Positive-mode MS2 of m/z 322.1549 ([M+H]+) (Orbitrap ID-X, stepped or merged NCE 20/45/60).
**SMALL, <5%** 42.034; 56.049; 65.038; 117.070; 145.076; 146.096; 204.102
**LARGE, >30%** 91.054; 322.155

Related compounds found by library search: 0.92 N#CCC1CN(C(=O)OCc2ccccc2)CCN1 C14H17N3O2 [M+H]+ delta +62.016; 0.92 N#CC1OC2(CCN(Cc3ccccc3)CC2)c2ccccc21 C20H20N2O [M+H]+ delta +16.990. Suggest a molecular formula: C19H19N3O2. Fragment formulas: 145.076 C9H9N2+, 91.054 C7H7+, 42.034 C2H4N+. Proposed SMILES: c1ccccc1COCC(=O)N1CC(n2cnc3ccccc32)C1.
